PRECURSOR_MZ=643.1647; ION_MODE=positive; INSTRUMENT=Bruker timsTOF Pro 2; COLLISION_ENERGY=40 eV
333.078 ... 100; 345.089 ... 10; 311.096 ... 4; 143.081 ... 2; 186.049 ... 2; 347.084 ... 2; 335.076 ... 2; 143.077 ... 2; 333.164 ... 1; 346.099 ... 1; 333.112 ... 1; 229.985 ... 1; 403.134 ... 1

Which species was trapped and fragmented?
[2M+Na]+
Which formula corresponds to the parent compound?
C15H16ClFN2O2
Parent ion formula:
C30H32Cl2F2N4NaO4+
SMILES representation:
O=C(NC1CC1c1ccc(Cl)c(F)c1)C1CCCNC1=O
